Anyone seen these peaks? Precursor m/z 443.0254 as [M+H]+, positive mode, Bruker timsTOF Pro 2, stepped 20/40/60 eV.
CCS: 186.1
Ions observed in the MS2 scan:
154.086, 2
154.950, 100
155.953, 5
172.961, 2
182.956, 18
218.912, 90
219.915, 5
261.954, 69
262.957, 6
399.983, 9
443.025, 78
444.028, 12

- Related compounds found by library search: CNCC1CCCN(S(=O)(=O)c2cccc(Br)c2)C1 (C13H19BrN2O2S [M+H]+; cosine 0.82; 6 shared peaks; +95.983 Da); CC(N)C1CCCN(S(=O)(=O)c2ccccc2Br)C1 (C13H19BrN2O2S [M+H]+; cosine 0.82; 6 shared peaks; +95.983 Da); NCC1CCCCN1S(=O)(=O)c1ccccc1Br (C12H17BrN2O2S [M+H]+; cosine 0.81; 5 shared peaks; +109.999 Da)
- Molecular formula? C15H18BrF3N2O3S
- Which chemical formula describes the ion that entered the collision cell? C15H19BrF3N2O3S+
- Major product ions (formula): 399.983 C13H14BrF3NO3S+
- Suggested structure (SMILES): CN(CC(=O)N1CCCC(C(F)(F)F)C1)S(=O)(=O)c1ccc(Br)cc1
